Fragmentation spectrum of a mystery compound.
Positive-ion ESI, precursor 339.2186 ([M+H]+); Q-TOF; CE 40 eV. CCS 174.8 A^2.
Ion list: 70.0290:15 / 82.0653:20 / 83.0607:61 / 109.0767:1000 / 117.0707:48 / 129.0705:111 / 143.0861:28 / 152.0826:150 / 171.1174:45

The [M+H]+ assignment implies a neutral mass of 339.2186 - 1.0073 = 338.2113 Da.
Mass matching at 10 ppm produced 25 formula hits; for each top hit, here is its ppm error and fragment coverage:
C17H27FN4O2 -1.4 ppm, 100%
C20H26N4O +2.0 ppm, 100%
C17H30N4OS -8.0 ppm, 100%
Coverage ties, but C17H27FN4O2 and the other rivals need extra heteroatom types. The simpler C20H26N4O is right (+2.0 ppm; RDBE 10).
Going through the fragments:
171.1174 C13H15+, loss of C7H12N4O
152.0826 C7H10N3O+, loss of C13H17N
129.0705 C10H9+, loss of C10H18N4O
117.0707 C9H9+, loss of C11H18N4O
109.0767 C6H9N2+, loss of C14H18N2O
83.0607 C4H7N2+, loss of C16H20N2O
Substructures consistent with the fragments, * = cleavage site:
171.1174 *CC1CC12CCCc1ccccc12
152.0826 *C(=O)NC(C)c1cnn(C)c1
129.0705 *C1(*)CCCc2ccccc21
117.0707 *CCCc1ccccc1*
Spectrum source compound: CC(NC(=O)NCC1CC12CCCc1ccccc12)c1cnn(C)c1, C20H26N4O.
